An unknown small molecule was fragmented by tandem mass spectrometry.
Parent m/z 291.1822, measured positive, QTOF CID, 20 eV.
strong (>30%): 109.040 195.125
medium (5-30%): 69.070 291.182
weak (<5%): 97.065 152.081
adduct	[M+H]+
formula	C15H22N4O2
smiles	C1CN(C(=O)C2CCCC2)CCN1C(=O)c1cnn(C)c1
